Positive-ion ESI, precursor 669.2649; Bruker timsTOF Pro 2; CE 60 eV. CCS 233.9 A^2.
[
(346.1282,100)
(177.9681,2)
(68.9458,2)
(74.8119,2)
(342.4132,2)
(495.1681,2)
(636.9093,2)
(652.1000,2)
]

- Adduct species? [2M+Na]+
- MolecularFormula: C16H21NO6
- Parent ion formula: C32H42N2NaO12+
